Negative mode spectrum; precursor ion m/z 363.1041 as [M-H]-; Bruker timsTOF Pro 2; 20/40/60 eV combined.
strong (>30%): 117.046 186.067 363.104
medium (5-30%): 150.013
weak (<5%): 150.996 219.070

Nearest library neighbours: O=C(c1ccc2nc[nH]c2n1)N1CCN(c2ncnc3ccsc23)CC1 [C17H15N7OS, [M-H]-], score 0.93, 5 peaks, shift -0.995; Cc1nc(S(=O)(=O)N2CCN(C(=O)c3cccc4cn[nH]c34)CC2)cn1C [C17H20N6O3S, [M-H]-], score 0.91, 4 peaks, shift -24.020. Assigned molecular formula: C18H16N6OS. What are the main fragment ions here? 186.067 C10H8N3O-; 150.013 C6H4N3S-; 117.046 C7H5N2-. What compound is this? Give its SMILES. O=C(c1ccc2cc[nH]c2n1)N1CCN(c2ncnc3ccsc23)CC1.
